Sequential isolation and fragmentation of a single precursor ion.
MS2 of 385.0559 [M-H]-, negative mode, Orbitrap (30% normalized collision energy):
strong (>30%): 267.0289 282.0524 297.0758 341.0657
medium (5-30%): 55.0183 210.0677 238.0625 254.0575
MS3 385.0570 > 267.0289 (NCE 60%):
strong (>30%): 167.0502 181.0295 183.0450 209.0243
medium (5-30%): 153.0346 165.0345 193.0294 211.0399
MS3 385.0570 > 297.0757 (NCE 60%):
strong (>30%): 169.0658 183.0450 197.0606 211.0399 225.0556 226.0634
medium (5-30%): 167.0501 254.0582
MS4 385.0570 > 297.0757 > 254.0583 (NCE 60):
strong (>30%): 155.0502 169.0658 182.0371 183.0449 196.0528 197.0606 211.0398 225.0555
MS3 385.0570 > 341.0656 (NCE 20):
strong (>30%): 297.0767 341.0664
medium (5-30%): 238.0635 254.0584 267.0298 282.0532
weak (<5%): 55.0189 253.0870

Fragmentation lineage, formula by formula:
C19H13O9- -(C4H6O4)-> C15H7O5-
C19H13O9- -(C2O4)-> C17H13O5- -(C2H3O)-> C15H10O4-
C19H13O9- -(CO2)-> C18H13O7-
formula: C19H14O9
class: Organic oxygen compounds > Organooxygen compounds
smiles: COc1cc(C)c2c(c1C=O)Oc1c(c(C)c(O)c3c1C(O)OC3=O)OC2=O
name: Stictic acid
